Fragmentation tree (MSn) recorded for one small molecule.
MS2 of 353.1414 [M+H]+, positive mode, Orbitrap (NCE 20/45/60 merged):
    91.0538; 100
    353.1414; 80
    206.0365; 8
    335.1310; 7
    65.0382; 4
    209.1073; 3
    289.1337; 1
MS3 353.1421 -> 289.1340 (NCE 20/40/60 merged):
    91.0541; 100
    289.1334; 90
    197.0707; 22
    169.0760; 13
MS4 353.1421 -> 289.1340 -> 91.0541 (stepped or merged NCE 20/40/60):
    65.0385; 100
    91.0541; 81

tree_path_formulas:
C21H22ClN2O+ -(C2H5Cl)-> C19H17N2O+ -(C12H10N2O)-> C7H7+
- Formula: C21H21ClN2O
- Tentative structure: c1(Cl)nc2ccccc2cc1C1(O)CCN(Cc2ccccc2)CC1
